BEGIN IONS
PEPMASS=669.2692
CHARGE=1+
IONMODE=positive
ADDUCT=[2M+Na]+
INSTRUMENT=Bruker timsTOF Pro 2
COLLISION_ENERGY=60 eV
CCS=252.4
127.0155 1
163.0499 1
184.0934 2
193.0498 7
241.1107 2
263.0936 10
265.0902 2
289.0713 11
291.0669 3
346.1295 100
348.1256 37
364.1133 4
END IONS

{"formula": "C16H22ClN3O2", "precursor_ion": "C32H44Cl2N6NaO4+", "smiles": "CC(C)N(Cc1cccc(Cl)c1)C(=O)CNC(=O)NC1CC1"}
